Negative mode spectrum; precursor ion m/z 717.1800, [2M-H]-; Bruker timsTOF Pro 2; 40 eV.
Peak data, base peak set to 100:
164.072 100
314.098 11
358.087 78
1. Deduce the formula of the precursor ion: C38H35Cl2N2O8-
2. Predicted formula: C19H18ClNO4
3. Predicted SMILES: O=C(O)CN(Cc1ccccc1)C(=O)C1COc2ccc(Cl)cc2C1
